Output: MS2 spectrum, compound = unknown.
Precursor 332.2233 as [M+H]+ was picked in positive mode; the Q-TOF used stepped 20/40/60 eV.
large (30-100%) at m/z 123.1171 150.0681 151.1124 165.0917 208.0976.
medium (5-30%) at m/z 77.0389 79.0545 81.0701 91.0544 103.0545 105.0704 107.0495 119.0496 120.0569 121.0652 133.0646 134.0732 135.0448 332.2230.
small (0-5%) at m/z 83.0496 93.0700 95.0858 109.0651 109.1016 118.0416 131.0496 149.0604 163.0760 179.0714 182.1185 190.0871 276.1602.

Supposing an [M+H]+ ion, M works out to 332.2233 - 1.0073 = 331.2160 Da.
Formula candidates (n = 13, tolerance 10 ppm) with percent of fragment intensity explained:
C20H29NO3 +3.9 ppm, 97%
C14H30N5O2P +7.0 ppm, 69%
C13H26FN7O2 +8.5 ppm, 69%
Final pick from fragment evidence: C20H29NO3, at +3.9 ppm, RDBE 7.
Reading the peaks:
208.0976 C11H14NO3+, loss of C9H16
165.0917 C10H13O2+, loss of C10H17NO
151.1124 C10H15O+, loss of C10H15NO2
150.0681 C9H10O2+, loss of C11H20NO
135.0448 C8H7O2+, loss of C12H23NO
123.1171 C9H15+, loss of C11H15NO3
81.0701 C6H9+, loss of C14H21NO3
Q: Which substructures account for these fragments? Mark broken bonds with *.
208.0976 *C(=O)NCCc1ccc(OC)c(OC)c1
165.0917 *CCc1ccc(OC)c(OC)c1
151.1124 *C(=O)C1C(C=C(C)C)C1(C)C
150.0681 *Cc1ccc(OC)c(OC)c1
Match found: C20H29NO3 / O=C(NCCc1ccc(OC)c(OC)c1)C1C(C=C(C)C)C1(C)C
